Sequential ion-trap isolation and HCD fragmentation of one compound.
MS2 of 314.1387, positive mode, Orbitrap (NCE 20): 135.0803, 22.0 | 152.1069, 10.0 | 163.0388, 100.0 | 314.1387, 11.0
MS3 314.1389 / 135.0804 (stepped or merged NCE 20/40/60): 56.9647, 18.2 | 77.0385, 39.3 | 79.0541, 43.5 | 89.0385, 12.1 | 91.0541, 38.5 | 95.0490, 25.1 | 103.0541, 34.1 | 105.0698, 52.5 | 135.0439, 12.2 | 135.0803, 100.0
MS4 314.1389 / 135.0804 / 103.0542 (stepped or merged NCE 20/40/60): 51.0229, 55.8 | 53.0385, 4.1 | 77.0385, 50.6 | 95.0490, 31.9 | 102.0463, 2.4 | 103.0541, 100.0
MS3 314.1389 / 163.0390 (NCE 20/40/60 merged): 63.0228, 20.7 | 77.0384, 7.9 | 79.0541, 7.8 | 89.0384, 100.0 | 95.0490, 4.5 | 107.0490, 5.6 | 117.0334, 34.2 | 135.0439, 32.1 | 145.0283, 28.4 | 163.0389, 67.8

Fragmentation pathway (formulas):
C18H20NO4+, minus C9H9NO3 gives C9H11O+, minus CH4O gives C8H7+
C18H20NO4+, minus C9H13NO gives C9H7O3+
{"adduct": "[M+H]+", "formula": "C18H19NO4", "name": "N-Caffeoyl O-methyltyramine", "smiles": "c1cc(CCNC(=O)C=Cc2ccc(O)c(O)c2)ccc1OC"}
